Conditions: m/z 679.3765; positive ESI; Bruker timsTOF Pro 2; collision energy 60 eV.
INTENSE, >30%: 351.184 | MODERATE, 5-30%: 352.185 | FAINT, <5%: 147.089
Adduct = [2M+Na]+
Neutral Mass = 328.1933
Formula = C15H28N4O2S
Rdbe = 4
Groups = tertiary amine; sulfonamide; imidazole
Smiles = CCC1CN(C)CCCN1S(=O)(=O)c1cn(CC(C)C)cn1
Name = 2-ethyl-4-methyl-1-{[1-(2-methylpropyl)-1H-imidazol-4-yl]sulfonyl}-1,4-diazepane
